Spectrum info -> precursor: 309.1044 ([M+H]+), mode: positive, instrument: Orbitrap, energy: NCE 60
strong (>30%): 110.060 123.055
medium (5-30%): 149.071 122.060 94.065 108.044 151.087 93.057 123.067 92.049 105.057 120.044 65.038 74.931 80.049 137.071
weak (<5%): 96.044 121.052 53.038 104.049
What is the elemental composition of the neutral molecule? C15H14F2N2O3. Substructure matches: amide; methoxy; benzene ring; pyridine; aryl fluoride. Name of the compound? 2-(3,4-DIFLUOROPHENOXY)-N-[(2-METHOXYPYRIDIN-3-YL)METHYL]ACETAMIDE. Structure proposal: Fc1ccc(OCC(=O)NCc2cccnc2OC)cc1F.
